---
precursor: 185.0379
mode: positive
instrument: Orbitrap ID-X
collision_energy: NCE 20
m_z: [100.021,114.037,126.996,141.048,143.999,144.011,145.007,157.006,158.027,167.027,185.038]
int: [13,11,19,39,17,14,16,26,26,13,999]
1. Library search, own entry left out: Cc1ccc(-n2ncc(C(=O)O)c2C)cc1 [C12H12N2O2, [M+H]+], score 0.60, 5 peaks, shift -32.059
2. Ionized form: [M+H]+
3. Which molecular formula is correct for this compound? C7H8N2O2S
4. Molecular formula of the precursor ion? C7H9N2O2S+
5. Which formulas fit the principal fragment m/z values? 141.048 C6H9N2S+
6. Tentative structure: O=C(O)c1cnc(NC2CC2)s1
7. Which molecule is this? 2-(cyclopropylamino)-1,3-thiazole-5-carboxylic acid
